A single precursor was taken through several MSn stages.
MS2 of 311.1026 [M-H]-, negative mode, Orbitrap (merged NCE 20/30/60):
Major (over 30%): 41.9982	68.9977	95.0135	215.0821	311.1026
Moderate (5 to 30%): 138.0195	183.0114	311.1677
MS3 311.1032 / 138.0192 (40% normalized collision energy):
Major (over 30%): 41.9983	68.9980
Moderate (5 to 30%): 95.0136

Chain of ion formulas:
C17H15N2O4-, minus C11H11NO gives C6H4NO3-
1. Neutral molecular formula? C17H16N2O4
2. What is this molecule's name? Piromelatine
3. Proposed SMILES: c1(OC)ccc2[nH]cc(CCNC(=O)c3cc(=O)cco3)c2c1
